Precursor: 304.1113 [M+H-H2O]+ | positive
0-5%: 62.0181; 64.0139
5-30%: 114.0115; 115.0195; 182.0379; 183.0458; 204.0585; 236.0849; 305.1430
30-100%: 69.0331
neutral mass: 321.1147
formula: C15H19N3O3S
fragments: 183.0458 C7H9N3OS+, 182.0379 C7H8N3OS+, 69.0331 C4H5O+
rdbe: 8
groups: amide; benzene ring
smiles: Cc1cccc(C)c1OCC(=O)NNC(=S)NC(=O)C1CC1
instrument: Orbitrap ID-X
collision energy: NCE 30
